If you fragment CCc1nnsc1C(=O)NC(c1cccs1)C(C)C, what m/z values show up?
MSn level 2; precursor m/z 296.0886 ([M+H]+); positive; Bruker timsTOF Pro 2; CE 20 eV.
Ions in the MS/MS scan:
97.011 3 C5H5S+
115.033 30 C4H7N2S+
139.058 40 C8H11S+
141.053 2
158.039 100 C5H8N3OS+
160.035 6
296.089 43 C13H18N3OS2+
CCS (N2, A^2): 167.1
